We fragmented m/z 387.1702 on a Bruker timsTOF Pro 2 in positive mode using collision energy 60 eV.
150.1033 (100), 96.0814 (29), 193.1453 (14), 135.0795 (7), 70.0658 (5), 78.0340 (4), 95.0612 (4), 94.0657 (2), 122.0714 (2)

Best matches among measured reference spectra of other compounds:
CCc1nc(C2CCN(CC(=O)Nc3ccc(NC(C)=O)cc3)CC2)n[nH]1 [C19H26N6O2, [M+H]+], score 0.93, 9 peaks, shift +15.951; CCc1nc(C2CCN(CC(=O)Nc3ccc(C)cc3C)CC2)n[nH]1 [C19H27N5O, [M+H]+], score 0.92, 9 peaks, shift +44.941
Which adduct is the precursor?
[M+H]+
Empirical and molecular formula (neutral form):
C19H23ClN6O
Precursor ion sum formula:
C19H24ClN6O+
Fragmentation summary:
193.1453 C10H17N4+; 150.1033 C8H12N3+; 96.0814 C6H10N+; 95.0612 C5H7N2+; 70.0658 C4H8N+
Predicted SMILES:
CCc1nc(C2CCN(CCc3nc(-c4ccc(Cl)cc4)no3)CC2)n[nH]1
